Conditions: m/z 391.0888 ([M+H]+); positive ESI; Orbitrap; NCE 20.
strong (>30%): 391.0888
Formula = C17H18N4O3S2
